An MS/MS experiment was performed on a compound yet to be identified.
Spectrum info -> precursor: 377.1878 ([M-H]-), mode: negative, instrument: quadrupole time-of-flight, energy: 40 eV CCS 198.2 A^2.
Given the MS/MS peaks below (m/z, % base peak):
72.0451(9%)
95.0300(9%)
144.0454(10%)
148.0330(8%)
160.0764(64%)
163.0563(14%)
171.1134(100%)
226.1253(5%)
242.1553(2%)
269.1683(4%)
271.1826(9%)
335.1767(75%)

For [M-H]- the neutral molecule weighs 377.1878 + 1.0073 = 378.1951.
Mass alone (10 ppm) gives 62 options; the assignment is C20H27FN2O4, error -1.1 ppm, RDBE 8.
Top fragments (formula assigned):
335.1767 C18H24FN2O3-, loss of ketene (C2H2O)
171.1134 C8H15N2O2-, loss of C12H11FO2
163.0563 C10H8FO-, loss of C10H18N2O3
160.0764 C10H10NO-, loss of C10H16FNO3
144.0454 C9H6NO-, loss of C11H20FNO3
95.0300 C6H4F-, loss of C14H22N2O4
72.0451 C3H6NO-, loss of C17H20FNO3
The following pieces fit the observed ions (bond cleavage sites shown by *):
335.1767 *N(CC(=O)O)C1CCCN(C(=O)CC(C)c2ccccc2F)CC1
171.1134 *N1CCCC(N(*)CC(=O)O)CC1
163.0563 *C(=O)CC(C)c1ccccc1F
95.0300 *c1ccccc1F
Solution: 2-(N-{1-[3-(2-fluorophenyl)butanoyl]azepan-4-yl}acetamido)acetic acid (C20H27FN2O4), SMILES CC(=O)N(CC(=O)O)C1CCCN(C(=O)CC(C)c2ccccc2F)CC1.
